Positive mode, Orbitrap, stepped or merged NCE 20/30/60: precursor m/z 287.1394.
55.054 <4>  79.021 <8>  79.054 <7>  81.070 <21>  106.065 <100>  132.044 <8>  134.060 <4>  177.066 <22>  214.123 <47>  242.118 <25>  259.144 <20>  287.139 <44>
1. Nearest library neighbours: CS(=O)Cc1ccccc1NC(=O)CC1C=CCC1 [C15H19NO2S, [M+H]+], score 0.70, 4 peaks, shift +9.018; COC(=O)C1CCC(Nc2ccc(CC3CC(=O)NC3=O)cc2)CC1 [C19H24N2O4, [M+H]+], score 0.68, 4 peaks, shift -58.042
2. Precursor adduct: [M+H-H2O]+
3. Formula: C16H20N2O4
4. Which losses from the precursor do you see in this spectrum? CH3NO (formamide (or NH3 + CO)) to 242.118
5. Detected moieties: carboxylic acid, amide, benzene ring
6. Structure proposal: NC(=O)Cc1ccc(NC(=O)C2CCCC(C(=O)O)C2)cc1
